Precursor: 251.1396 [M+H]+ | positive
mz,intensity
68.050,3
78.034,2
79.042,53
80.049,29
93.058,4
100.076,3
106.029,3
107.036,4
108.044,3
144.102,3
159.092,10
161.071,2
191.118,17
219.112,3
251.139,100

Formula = C13H18N2O3
Fragments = 191.118 C11H15N2O+; 159.092 C10H11N2+; 108.044 C6H6NO+; 107.036 C6H5NO+; 93.058 C6H7N+; 80.049 C5H6N+; 79.042 C5H5N+
Groups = amide; methoxy; pyridine; pyrrolidine
Name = 4-[(2S,4R)-4-methoxy-2-(methoxymethyl)pyrrolidine-1-carbonyl]pyridine
Smiles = C1C(OC)CN(C(=O)c2ccncc2)C1COC
Instrument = Bruker timsTOF Pro 2
Collision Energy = stepped 20/40/60 eV
Ccs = 158.9
